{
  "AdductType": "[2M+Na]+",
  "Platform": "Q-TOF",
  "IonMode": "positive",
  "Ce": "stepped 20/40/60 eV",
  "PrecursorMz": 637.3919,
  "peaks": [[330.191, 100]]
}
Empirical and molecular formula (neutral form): C15H25N5O2
Which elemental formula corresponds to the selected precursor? C30H50N10NaO4+
